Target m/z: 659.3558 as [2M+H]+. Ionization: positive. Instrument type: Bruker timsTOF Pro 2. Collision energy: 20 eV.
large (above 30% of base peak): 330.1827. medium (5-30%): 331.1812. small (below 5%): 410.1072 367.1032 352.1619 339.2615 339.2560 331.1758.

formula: C18H23N3O3
precursor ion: C36H47N6O6+
fragments: 330.1827 C18H24N3O3+
